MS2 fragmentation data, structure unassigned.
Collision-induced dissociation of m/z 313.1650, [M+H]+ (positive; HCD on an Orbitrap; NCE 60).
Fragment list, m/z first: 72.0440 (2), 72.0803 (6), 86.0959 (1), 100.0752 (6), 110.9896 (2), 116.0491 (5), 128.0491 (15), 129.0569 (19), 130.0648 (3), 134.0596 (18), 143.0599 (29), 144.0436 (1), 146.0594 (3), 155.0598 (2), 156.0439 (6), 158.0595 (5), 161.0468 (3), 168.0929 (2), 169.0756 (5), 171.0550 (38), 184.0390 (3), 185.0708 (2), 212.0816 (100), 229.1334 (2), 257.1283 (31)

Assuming [M+H]+, subtracting the adduct gives 313.1650 - 1.0073 = 312.1577 Da for the neutral.
Filtering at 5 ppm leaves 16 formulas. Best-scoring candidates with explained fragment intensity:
C10H17FN10O +2.1 ppm, 73%
C17H20N4O2 -2.9 ppm, 100%
C8H22FN8O2P -3.2 ppm, 91%
The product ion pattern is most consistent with C17H20N4O2 (mass error -2.9 ppm, RDBE 10).
Product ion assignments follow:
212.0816 C12H10N3O+, loss of C5H11NO
156.0439 C10H6NO+, loss of C7H15N3O
129.0569 C9H7N+, loss of C8H14N3O2
128.0491 C9H6N+, loss of C8H15N3O2
116.0491 C8H6N+, loss of C9H15N3O2
100.0752 C5H10NO+, loss of C12H11N3O
72.0803 C4H10N+, loss of C13H11N3O2
Answer: C17H20N4O2, CCN(CC)C(=O)Cn1ccc2ccc(-c3nnc(C)o3)cc21
